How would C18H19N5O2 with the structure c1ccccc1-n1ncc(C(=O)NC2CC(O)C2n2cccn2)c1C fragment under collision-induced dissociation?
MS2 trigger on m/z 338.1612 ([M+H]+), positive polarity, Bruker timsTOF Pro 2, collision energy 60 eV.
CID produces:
77.039 26
89.039 12
103.055 13
116.050 34
118.066 25
130.066 41
133.077 12
142.053 16
145.049 14
156.069 15
157.076 14
185.071 100
